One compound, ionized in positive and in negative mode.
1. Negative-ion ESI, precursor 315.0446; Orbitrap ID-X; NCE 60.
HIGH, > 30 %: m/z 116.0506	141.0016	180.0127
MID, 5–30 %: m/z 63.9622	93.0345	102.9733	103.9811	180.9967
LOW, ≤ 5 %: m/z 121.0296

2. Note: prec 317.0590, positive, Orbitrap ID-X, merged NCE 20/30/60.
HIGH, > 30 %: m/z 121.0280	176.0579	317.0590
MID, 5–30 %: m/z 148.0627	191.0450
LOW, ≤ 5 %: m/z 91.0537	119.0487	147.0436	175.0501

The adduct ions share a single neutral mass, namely 316.0519 from 315.0446 as [M-H]-, 316.0517 from 317.0590 as [M+H]+.
formula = C15H12N2O4S
fragments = from the [M-H]- precursor, 180.0127 C8H6NO2S-, 141.0016 C6H5O2S-, 116.0506 C8H6N-, 103.9811 C2H2NO2S-, 63.9622 O2S-
smiles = O=C1NN=C(CS(=O)(=O)c2ccccc2)Oc2ccccc21
